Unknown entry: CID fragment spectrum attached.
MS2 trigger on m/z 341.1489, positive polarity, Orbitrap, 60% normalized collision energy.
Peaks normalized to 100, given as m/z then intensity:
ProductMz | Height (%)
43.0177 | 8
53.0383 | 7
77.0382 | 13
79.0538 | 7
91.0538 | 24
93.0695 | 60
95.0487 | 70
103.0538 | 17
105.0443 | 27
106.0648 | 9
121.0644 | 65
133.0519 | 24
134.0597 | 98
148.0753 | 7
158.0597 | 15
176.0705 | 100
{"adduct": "[M+H]+", "fragments": "176.0705 C10H10NO2+, 134.0597 C8H8NO+, 121.0644 C8H9O+, 95.0487 C6H7O+, 93.0695 C7H9+", "diagnostic_ions": "77.0382 = phenyl", "formula": "C19H20N2O4", "groups": "amide; benzene ring; furan", "smiles": "Cc1noc(C)c1-c1ccc(CNC(=O)C(C)Oc2ccccc2)o1"}
